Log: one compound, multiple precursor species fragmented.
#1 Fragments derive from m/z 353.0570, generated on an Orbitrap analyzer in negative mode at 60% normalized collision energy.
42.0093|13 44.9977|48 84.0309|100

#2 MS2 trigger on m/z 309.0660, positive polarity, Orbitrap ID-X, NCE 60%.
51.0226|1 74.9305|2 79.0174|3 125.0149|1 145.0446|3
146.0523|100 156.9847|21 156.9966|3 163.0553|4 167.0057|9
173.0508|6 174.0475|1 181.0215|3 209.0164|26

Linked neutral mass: 308.0588 from 353.0570 as [M+HCOO]-, 308.0587 from 309.0660 as [M+H]+
Formula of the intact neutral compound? C12H10ClFN6O. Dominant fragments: from the [M+HCOO]- precursor, 84.0309 CH2N5-. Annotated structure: Nc1nnnn1NCc1ccc(-c2ccc(F)c(Cl)c2)o1.
